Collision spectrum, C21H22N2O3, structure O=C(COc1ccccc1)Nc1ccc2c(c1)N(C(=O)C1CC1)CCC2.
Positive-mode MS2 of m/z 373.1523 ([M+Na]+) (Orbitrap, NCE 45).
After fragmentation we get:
m/z, RelativeIntensity, Annotation
130.0652, 156, C9H8N+
224.0937, 230, C14H12N2O+
238.1089, 1000, C15H14N2O+
252.0895, 401, C15H12N2O2+
373.1536, 300, C21H22N2NaO3+
